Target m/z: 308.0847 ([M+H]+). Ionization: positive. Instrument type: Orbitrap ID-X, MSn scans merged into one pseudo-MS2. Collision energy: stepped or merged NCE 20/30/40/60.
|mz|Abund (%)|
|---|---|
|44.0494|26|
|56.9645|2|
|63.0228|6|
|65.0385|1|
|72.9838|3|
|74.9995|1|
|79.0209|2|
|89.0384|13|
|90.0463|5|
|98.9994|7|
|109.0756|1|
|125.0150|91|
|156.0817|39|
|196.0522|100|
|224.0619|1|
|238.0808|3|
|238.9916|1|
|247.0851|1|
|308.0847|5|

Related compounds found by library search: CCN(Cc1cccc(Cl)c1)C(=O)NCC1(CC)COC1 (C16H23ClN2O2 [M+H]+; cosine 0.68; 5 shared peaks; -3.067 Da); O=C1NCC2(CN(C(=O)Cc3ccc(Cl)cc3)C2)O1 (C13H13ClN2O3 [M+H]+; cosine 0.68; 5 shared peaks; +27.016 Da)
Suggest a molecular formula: C16H15ClFNO2
Parent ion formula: C16H16ClFNO2+
Which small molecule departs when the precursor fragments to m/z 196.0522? C6H5FO
Degree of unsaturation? 9
Candidate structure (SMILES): O=C(Cc1ccc(Cl)cc1)NCCOc1ccc(F)cc1
